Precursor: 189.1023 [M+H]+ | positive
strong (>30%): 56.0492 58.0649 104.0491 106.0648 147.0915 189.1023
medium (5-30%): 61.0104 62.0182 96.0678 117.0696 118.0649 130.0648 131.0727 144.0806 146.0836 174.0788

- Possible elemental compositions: C11H12N2O (+0.3 ppm)
- Molecular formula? C11H12N2O
- Main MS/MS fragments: 174.0788 C10H10N2O+, 147.0915 C9H11N2+, 146.0836 C9H10N2+
- Is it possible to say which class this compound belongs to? Pyrazoles
- Propose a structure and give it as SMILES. Cc1cc(=O)n(-c2ccccc2)n1C
- Proposed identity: antipyrine
- In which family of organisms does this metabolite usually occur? Hominidae
- MS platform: Orbitrap ID-X
- Collision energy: 45% (normalized)
